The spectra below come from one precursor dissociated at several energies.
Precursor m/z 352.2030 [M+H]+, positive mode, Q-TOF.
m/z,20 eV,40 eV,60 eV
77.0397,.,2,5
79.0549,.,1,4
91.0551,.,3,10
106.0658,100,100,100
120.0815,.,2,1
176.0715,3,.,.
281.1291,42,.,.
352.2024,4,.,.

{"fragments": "281.1291 C17H17N2O2+, 106.0658 C7H8N+, 91.0551 C7H7+", "formula": "C21H25N3O2", "smiles": "O=C(Cc1ccccc1)NCC(=O)Nc1ccc(CN2CCCC2)cc1"}
